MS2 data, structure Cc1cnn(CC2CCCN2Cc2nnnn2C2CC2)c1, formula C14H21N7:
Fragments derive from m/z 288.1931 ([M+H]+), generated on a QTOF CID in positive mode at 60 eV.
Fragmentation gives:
+++ [> 30 %]: 96.081 [C6H10N+]. ++ [5–30 %]: 80.049 [C5H6N+]; 81.057 [C5H7N+]; 94.065 [C6H8N+]. + [≤ 5 %]: 68.050 [C4H6N+]; 69.070 [C5H9+]; 79.054 [C6H7+]; 95.060 [C5H7N2+].
Collision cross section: 166.1
